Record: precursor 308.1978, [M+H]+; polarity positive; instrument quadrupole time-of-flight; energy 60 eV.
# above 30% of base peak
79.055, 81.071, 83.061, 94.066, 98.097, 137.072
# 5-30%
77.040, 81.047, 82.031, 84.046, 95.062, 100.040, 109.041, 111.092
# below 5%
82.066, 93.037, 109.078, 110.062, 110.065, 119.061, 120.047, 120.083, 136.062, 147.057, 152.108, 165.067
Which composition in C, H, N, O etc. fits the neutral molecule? C16H25N3O3
Translate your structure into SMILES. O=C(CCc1nc(C2CCCC2)no1)NC1CCCCC1O
What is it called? 3-(3-cyclopentyl-1,2,4-oxadiazol-5-yl)-N-[(1S,2S)-2-hydroxycyclohexyl]propanamide
